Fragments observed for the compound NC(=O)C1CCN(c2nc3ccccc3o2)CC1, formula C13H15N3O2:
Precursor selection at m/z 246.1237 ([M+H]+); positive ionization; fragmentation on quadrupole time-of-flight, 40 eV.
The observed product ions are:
- abundant, > 30 %: 147.0557 173.0717
- less abundant, 5–30 %: 134.0496 201.1031
- low abundance, ≤ 5 %: 120.0445 133.0529 135.0557 145.0401 200.0948 229.0983
